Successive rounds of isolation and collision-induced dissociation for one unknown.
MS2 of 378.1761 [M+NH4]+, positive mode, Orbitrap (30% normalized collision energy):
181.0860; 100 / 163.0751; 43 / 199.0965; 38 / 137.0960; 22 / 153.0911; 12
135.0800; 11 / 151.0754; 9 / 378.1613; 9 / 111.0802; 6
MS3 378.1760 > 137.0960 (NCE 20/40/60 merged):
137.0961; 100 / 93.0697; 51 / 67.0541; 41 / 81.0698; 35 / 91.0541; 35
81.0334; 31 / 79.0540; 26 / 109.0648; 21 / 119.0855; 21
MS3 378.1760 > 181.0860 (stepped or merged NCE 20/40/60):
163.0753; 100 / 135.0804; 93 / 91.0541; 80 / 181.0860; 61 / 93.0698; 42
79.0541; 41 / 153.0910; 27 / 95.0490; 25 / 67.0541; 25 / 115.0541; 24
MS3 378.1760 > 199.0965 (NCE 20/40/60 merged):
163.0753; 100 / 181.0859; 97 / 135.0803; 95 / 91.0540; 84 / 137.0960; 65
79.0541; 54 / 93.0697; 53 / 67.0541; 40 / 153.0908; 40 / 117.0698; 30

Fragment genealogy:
C16H28NO9+ -(C7H15NO8)-> C9H13O+
C16H28NO9+ -(C6H15NO6)-> C10H13O3+
C16H28NO9+ -(C6H13NO5)-> C10H15O4+
{"formula": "C16H24O9", "class": "Prenol lipids / Terpene glycosides", "smiles": "C1(O)C(O)C(CO)OC(OC2OC=C(C(=O)O)C3CCC(C)C23)C1O"}
